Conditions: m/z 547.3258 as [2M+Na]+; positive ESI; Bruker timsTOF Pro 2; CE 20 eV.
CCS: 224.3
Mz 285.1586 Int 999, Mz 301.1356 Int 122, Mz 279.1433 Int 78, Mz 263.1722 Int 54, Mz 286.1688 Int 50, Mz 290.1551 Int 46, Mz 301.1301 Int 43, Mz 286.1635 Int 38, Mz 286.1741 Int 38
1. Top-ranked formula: C15H22N2O2
